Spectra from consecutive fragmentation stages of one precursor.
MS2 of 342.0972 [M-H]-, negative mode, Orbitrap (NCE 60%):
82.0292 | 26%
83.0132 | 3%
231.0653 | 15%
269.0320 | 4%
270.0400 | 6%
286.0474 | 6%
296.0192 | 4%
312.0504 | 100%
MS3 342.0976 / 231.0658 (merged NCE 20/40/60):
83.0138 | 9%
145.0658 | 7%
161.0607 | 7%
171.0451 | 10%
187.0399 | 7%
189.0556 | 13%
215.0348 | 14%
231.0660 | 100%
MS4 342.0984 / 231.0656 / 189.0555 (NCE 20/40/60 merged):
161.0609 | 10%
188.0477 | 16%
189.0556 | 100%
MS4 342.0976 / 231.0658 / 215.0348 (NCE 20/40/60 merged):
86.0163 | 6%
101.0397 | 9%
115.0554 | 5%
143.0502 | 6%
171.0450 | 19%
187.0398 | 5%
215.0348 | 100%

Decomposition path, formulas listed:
C18H16NO6-, minus C5H5NO2 gives C13H11O4-, minus C2H2O gives C11H9O3-
C18H16NO6-, minus C5H5NO2 gives C13H11O4-, minus CH4 gives C12H7O4-
{"formula": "C18H17NO6", "smiles": "NC(C)=C1C(=O)C=C2Oc3c(C(C)=O)c(O)c(C)c(O)c3C2(C)C1=O", "name": "Usenamine A", "reported_from": "Dolichousnea longissima"}
